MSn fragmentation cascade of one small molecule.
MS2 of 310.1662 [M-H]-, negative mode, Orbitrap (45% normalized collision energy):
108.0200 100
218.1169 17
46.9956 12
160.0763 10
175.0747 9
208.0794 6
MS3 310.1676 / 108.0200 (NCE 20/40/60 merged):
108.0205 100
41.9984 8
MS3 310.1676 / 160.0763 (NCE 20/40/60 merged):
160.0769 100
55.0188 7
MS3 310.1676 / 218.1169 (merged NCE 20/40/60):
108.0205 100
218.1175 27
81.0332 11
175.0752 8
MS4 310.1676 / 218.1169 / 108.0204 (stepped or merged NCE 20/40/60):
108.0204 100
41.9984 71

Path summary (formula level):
C17H20N5O-, minus C13H18N2 gives C4H2N3O-
C17H20N5O-, minus C6H6N gives C11H14N4O-, minus C7H12N gives C4H2N3O-
1. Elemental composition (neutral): C17H21N5O
2. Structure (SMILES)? NC1CC2CC(C(=O)Nc3cnn(Cc4cccnc4)c3)CC12
3. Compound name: rac-(1R,5R,6S)-6-amino-N-{1-[(pyridin-3-yl)methyl]-1H-pyrazol-4-yl}bicyclo[3.2.0]heptane-3-carboxamide
